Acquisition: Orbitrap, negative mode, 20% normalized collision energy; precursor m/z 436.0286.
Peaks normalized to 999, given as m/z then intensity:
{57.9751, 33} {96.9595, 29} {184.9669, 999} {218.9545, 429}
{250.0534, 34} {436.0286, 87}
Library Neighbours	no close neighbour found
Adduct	[M-H]-
Neutral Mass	437.0368
Candidate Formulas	C12H16ClF3N3O7P (-1.8 ppm), C19H17Cl2N3O3S (-2.0 ppm), C18H14ClFN3O5P (+3.5 ppm); 152 CHNOPSFCl formulas within 5 ppm
Formula	C19H17Cl2N3O3S
Fragments	250.0534 C12H12NO3S-; 218.9545 C7H5Cl2N2S-; 57.9751 CNS-
Smiles	CCOc1ccc(NC(=O)C2CC(=O)N=C(Nc3ccc(Cl)c(Cl)c3)S2)cc1
